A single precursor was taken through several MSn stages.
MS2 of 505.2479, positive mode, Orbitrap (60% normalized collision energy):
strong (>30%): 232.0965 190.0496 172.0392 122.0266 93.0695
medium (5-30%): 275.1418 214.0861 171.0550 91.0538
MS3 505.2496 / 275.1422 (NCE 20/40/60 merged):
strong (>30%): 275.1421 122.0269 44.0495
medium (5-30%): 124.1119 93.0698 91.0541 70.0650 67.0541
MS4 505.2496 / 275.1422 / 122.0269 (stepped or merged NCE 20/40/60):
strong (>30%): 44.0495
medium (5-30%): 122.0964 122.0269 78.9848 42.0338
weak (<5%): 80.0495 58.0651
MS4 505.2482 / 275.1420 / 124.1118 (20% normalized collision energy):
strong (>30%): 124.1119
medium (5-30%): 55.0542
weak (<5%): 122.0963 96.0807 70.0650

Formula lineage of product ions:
C25H37N4O5S+, minus C13H14N2O2 gives C12H23N2O3S+, minus C9H15NO gives C3H8NO2S+
C25H37N4O5S+, minus C13H14N2O2 gives C12H23N2O3S+, minus C4H9NO3S gives C8H14N+
Adduct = [M+H]+
Formula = C25H36N4O5S
Class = Organoheterocyclic compounds / Quinolines and derivatives
Smiles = N1(CC(O)CN(C)S(C)(=O)=O)C2CCC1CC(NC(=O)c1cc3ccccc3n(C(C)C)c1=O)C2
Name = Velusetrag
